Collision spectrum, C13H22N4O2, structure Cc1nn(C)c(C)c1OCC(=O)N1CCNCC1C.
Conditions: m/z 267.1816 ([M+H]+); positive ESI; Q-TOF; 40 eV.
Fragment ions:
70.066 : 77 C4H8N+ | 82.065 : 132 C5H8N+ | 84.069 : 114 C4H8N2+ | 84.081 : 112 C5H10N+ | 85.077 : 188 C4H9N2+ | 97.077 : 174 C5H9N2+ | 98.061 : 999 C5H8NO+ | 98.084 : 204 C5H10N2+ | 99.092 : 332 C5H11N2+ | 101.108 : 195 C5H13N2+ | 109.077 : 251 C6H9N2+ | 111.093 : 65 C6H11N2+ | 112.076 : 71 C6H10NO+ | 113.108 : 255 C6H13N2+ | 123.093 : 371 C7H11N2+ | 125.072 : 380 C6H9N2O+ | 126.079 : 146 C6H10N2O+ | 127.087 : 561 C6H11N2O+ | 139.087 : 319 C7H11N2O+ | 149.072 : 104 C8H9N2O+
